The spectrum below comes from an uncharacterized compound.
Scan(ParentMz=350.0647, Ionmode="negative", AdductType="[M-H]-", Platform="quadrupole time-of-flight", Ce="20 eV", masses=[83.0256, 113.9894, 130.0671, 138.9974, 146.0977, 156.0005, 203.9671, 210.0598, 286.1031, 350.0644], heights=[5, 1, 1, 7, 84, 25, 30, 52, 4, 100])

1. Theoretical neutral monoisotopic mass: 351.0711
2. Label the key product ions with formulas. 210.0598 C10H12NO2S-, 146.0977 C10H12N-, 138.9974 C5H3N2OS-
3. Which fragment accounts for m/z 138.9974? C5H3N2OS-
4. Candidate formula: C15H17N3O3S2
5. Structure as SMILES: CC(=O)Nc1ncc(S(=O)(=O)N2c3ccccc3CC2(C)C)s1
